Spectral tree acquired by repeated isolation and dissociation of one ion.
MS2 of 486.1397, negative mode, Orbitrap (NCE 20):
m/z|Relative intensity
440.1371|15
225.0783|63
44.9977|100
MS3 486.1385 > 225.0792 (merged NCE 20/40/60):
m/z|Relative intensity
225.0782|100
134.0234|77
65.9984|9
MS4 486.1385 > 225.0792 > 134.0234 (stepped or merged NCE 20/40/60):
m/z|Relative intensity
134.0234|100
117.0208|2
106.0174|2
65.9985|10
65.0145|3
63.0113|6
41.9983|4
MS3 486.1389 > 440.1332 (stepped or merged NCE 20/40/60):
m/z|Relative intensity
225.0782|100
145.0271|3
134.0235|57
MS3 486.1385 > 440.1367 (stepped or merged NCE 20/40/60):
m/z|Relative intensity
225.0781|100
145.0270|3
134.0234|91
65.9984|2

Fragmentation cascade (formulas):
C23H19F3N5O4- -(CH2O2)-> C22H17F3N5O2-
C23H19F3N5O4- -(CH2O2)-> C22H17F3N5O2-
- Ionized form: [M+HCOO]-
- Write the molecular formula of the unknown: C22H18F3N5O2
- Connectivity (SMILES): O=C(NCCn1ncc2c(=O)n(Cc3ccccc3)cnc21)c1ccccc1C(F)(F)F
